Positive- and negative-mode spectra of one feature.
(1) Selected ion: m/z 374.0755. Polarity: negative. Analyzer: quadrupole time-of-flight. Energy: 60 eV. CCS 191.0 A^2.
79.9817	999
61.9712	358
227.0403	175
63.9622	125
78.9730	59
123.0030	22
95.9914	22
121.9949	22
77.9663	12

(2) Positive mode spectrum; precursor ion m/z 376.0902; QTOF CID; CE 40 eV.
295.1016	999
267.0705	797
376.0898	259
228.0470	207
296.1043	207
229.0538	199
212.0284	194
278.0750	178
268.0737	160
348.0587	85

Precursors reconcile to 375.0828 from 374.0755 as [M-H]-; 375.0829 from 376.0902 as [M+H]+.
Empirical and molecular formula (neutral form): C16H17N5O2S2
Main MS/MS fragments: from the [M-H]- precursor, 227.0403 C11H7N4S-; 79.9817 H2NO2S-; 78.9730 HNO2S-; 63.9622 O2S-; 61.9712 NOS-
Structural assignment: NS(=O)(=O)C1(CNc2nc(-c3ccccn3)nc3sccc23)CCC1
